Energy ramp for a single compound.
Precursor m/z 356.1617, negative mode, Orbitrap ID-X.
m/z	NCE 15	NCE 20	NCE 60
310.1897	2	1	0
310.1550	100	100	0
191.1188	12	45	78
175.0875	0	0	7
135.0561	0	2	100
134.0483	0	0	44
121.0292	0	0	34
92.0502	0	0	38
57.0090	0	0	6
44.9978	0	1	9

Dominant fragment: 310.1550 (C18H20N3O2-) at low energy, 135.0561 (C7H7N2O-) at high energy.
1. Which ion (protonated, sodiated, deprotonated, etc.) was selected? [M+HCOO]-
2. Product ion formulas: 310.1550 C18H20N3O2-; 191.1188 C11H15N2O-; 135.0561 C7H7N2O-; 134.0483 C7H6N2O-; 92.0502 C6H6N-
3. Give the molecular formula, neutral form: C18H21N3O2
4. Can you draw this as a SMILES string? CC(C)(C)N(NC(=O)Nc1ccccc1)C(=O)c1ccccc1
